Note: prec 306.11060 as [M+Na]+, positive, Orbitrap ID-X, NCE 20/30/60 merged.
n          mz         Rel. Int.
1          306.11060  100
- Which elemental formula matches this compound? C17H17NO3
- Which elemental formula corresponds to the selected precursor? C17H17NNaO3+
